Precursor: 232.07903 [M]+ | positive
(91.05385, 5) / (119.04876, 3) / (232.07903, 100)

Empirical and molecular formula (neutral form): C13H14NOS+
Fragmentation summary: 91.05385 C7H7+
Superclass/class: Carbonyl compounds
Can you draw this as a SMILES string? Cc1sc[n+](CC(=O)c2ccccc2)c1C
Library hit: Alagebrium
Instrument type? Orbitrap ID-X
Energy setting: NCE 20%
